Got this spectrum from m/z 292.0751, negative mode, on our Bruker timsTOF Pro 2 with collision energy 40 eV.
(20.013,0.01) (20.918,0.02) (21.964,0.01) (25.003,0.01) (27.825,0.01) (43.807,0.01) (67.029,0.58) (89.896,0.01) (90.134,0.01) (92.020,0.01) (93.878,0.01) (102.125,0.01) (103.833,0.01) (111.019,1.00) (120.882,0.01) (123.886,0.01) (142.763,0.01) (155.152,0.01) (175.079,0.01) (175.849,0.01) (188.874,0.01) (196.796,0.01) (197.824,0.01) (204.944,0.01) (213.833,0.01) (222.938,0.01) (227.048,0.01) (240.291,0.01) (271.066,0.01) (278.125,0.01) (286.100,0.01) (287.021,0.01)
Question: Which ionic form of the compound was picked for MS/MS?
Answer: [M-H]-
Question: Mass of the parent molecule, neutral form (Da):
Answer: 293.0834
Question: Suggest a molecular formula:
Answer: C13H15N3O3S
Question: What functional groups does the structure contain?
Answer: carboxylic acid, amide, thiophene, imidazole
Question: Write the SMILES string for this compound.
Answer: CCc1ccsc1C(=O)NCCn1cnc(C(=O)O)c1
